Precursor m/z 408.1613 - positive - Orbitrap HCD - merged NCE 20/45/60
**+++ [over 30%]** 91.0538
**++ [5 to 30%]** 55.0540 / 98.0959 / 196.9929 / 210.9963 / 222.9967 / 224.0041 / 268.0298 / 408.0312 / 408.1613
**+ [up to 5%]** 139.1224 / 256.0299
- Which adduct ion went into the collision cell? [M+H]+
- So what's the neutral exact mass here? 407.1547
- Which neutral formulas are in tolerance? C19H26ClN5OS (-1.6 ppm), C18H30ClNO5S (+1.7 ppm), C14H20F3N7O4 (+2.8 ppm), C13H30NO11P (-4.0 ppm), C14H28F2NO8P (+4.8 ppm); 66 CHNOPSFCl formulas within 5 ppm
- What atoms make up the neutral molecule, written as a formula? C19H26ClN5OS
- What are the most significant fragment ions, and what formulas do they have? 268.0298 C11H11ClN3OS+, 256.0299 C10H11ClN3OS+, 224.0041 C9H7ClN3S+, 139.1224 C8H15N2+, 98.0959 C6H12N+, 91.0538 C7H7+, 55.0540 C4H7+
- Notes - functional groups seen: tertiary amine; piperazine; morpholine; thiophene; pyrimidine; aryl chloride
- Resolved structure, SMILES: Clc1nc(N2CCOCC2)c2sc(CN3CCN(CC4CC4)CC3)cc2n1
